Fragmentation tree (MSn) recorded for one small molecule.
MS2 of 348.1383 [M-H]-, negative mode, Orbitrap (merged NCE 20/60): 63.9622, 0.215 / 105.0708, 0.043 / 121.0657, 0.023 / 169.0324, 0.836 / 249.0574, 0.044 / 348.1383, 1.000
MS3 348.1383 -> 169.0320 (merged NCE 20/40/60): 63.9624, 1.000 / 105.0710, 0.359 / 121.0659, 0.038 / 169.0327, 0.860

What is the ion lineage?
C17H22N3O3S- -(C9H13N3O)-> C8H9O2S-
1. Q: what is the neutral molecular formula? C17H23N3O3S
2. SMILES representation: Cc1ccc(C)c(S(=O)(=O)Nc2cnn(CC3CCOCC3)c2)c1
